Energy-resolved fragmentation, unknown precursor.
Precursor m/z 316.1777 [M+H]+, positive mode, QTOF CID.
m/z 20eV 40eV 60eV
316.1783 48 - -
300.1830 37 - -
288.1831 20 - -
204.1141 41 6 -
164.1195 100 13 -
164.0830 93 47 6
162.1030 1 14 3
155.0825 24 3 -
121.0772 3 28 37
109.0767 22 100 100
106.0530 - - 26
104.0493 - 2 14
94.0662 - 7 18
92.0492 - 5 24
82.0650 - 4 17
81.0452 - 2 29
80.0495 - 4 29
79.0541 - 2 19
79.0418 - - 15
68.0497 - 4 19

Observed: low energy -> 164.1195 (C9H14N3+) base peak; high energy -> 109.0767 (C6H9N2+) base peak.
{"formula": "C16H21N5O2", "smiles": "CN(C)c1cccc(NC(=O)C2CCOC2c2ccnn2C)n1", "name": "(2R,3R)-N-[6-(dimethylamino)pyridin-2-yl]-2-(1-methyl-1H-pyrazol-5-yl)oxolane-3-carboxamide"}
